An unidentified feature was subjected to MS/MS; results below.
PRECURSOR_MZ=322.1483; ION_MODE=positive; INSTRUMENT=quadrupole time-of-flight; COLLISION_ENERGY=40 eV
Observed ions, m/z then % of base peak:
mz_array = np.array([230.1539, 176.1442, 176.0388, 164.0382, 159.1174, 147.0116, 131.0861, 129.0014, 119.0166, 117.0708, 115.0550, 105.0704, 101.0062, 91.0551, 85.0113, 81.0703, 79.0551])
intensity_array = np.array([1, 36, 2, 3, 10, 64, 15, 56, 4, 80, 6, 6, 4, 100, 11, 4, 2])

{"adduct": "[M+H]+", "formula": "C17H23NO3S", "smiles": "O=C(C1CCS(=O)(=O)C1)N1CCCC1CCc1ccccc1"}
